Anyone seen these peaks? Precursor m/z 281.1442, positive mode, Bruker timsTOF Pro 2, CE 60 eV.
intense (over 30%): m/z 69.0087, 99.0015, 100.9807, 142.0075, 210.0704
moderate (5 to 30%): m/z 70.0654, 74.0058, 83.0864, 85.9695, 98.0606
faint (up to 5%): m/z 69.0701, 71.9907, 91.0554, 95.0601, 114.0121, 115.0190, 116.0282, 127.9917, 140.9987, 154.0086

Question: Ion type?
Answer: [M+H]+
Question: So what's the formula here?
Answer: C13H20N4OS
Question: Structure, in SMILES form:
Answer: C=CCN(C)C(=O)Nc1nnc(CC2CCCC2)s1
Question: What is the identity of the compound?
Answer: 1-[5-(cyclopentylmethyl)-1,3,4-thiadiazol-2-yl]-3-methyl-3-(prop-2-en-1-yl)urea
